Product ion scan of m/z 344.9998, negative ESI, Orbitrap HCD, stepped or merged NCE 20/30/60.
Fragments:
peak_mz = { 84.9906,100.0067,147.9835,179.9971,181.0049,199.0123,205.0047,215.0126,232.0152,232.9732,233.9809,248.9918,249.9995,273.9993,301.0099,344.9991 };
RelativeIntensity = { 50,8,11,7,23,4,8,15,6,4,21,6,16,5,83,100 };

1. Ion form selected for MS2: [M-H]-
2. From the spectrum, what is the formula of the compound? C12H6ClF3N4O3
3. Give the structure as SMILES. O=C(O)c1cnn(-c2nc3cc(OC(F)(F)F)c(Cl)cc3[nH]2)c1
